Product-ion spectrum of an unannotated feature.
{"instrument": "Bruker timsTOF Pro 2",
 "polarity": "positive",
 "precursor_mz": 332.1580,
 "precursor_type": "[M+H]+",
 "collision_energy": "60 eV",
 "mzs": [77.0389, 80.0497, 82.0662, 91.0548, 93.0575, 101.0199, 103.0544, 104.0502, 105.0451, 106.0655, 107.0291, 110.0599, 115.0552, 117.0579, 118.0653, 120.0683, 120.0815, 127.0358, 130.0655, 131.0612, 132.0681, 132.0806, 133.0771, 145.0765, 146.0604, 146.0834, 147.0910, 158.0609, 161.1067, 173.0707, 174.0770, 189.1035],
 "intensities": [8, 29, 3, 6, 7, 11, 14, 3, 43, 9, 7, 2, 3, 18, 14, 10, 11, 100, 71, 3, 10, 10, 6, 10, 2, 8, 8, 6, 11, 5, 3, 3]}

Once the [M+H]+ adduct is accounted for, M = 332.1580 - 1.0073 = 331.1507 Da.
Mass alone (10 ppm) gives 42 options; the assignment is C18H19F2N3O, error +3.3 ppm, RDBE 10.
MS2 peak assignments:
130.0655 C9H8N+, loss of C9H12F2N2O
127.0358 C7H5F2+, loss of C11H15N3O
117.0579 C8H7N+, loss of C10H13F2N2O
105.0451 C6H5N2+, loss of C12H15F2NO
80.0497 C5H6N+, loss of C13H14F2N2O
Which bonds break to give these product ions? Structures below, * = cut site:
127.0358 *Cc1cccc(F)c1F
80.0497 *c1ccncc1
The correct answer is (4S,5R)-4-({[(2,3-difluorophenyl)methyl]amino}methyl)-1-methyl-5-(pyridin-4-yl)pyrrolidin-2-one, C18H19F2N3O, SMILES CN1C(=O)CC(CNCc2cccc(F)c2F)C1c1ccncc1.
